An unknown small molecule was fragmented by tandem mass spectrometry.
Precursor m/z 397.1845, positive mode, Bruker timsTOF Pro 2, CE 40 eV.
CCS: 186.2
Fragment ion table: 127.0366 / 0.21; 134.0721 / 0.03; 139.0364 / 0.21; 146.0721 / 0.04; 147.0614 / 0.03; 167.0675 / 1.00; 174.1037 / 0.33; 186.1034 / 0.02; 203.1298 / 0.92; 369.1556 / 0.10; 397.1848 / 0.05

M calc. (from [M+H]+): 397.1845 - 1.0073 = 396.1772 Da
Mass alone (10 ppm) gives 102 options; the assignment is C22H22F2N4O, error +2.7 ppm, RDBE 13.
How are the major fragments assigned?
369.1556 C20H19F2N4O+, loss of ethylene (C2H4)
167.0675 C10H9F2+, loss of C12H14N4O
139.0364 C8H5F2+, loss of C14H18N4O
127.0366 C7H5F2+, loss of C15H18N4O
Here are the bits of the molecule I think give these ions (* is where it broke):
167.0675 *C1(c2ccc(F)cc2F)CCC1
This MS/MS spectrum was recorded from O=C(N1CCCC(c2nnc3ccccn23)C1)C1(c2ccc(F)cc2F)CCC1, which has the formula C22H22F2N4O.
